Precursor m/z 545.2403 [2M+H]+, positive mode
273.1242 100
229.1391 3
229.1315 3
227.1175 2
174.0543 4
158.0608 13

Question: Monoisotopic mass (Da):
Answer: 272.1161
Question: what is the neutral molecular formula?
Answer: C15H16N2O3
Question: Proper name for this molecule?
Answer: 2-[1-(isoquinolin-8-yl)-N-propylformamido]acetic acid
Question: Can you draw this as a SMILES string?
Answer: CCCN(CC(=O)O)C(=O)c1cccc2ccncc12
Question: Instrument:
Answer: Bruker timsTOF Pro 2
Question: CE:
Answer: stepped 20/40/60 eV
Question: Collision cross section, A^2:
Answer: 221.7
